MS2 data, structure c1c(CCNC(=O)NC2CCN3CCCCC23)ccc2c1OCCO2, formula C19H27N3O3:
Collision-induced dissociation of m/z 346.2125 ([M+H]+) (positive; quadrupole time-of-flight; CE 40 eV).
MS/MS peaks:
strong (>30%): 141.139 [C8H17N2+] 124.113 [C8H14N+]
medium (5-30%): 167.119 [C9H15N2O+] 139.087 [C7H11N2O+] 96.081 [C6H10N+]
weak (<5%): 163.076 [C10H11O2+]
CCS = 179.4
